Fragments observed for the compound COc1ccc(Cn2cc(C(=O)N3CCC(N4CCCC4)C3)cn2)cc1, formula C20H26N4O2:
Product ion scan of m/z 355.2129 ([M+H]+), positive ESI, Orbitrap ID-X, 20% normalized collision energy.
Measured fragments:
# dominant [> 30 %]
355.2125
# intermediate [5–30 %]
121.0647, 215.0815, 284.1396
# minor [≤ 5 %]
167.1178, 327.1817
